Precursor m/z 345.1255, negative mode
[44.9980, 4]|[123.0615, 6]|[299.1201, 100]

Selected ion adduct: [M+HCOO]-. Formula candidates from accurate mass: C17H17FN2O2 (-0.4 ppm), C7H15F3N8O2 (+1.0 ppm), C12H18ClFN6 (+2.5 ppm), C12H17F5N2O (+4.0 ppm); 19 CHNOPSFCl formulas within 5 ppm. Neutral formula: C17H17FN2O2. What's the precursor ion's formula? C18H18FN2O4-. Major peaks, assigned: 299.1201 C17H16FN2O2-; 123.0615 C8H8F-. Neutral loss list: CH2O2 (formic acid from the adduct) to 299.1201. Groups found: amide; benzene ring; pyridine; aryl fluoride. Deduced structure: CC(C(=O)Nc1cnc2c(c1)COCC2)c1cccc(F)c1. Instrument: Orbitrap ID-X, MSn scans merged into one pseudo-MS2. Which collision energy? NCE 15/20/40/60 merged.
